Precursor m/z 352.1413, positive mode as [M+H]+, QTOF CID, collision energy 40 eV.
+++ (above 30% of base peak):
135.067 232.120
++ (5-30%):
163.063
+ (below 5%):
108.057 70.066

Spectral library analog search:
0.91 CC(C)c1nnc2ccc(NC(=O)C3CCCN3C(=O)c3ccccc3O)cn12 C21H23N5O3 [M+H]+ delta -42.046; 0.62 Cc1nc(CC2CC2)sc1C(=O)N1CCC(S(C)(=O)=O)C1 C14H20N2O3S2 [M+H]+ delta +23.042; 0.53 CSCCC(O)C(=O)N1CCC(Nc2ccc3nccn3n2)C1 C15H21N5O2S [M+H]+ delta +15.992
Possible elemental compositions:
C18H17N5O3 (+2.5 ppm), C13H23FN3O5P (-5.4 ppm), C13H23F2N5S2 (-6.5 ppm); 65 CHNOPSFCl formulas within 10 ppm
Predicted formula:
C18H17N5O3
Which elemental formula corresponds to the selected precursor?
C18H18N5O3+
Identify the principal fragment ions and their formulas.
232.120 C11H14N5O+, 163.063 C7H7N4O+, 135.067 C6H7N4+
Any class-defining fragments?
70.066 = pyrrolinium (proline/pyrrolidine immonium)
What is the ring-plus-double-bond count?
13
Translate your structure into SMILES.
O=C(Nc1ccc2nncn2c1)C1CCCN1C(=O)c1ccccc1O
